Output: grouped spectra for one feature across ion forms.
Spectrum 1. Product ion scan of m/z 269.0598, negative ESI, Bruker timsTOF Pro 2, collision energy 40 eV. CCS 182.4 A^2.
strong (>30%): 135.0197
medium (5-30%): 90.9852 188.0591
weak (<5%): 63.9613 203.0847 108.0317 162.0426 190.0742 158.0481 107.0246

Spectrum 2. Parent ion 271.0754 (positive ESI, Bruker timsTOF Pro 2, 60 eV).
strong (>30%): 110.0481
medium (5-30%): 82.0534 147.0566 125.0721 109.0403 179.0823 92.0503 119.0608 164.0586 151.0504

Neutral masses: 270.0671 from 269.0598 as [M-H]-, 270.0681 from 271.0754 as [M+H]+.
1. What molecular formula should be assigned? C11H14N2O4S
2. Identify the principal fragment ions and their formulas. from the [M-H]- precursor, 188.0591 C10H8N2O2-, 135.0197 C6H3N2O2-, 90.9852 C2H3O2S-, 63.9613 O2S-
3. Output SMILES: COc1ccc(NC(=O)C2CCS(=O)(=O)C2)cn1
4. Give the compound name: N-(6-methoxypyridin-3-yl)-1,1-dioxo-1lambda6-thiolane-3-carboxamide
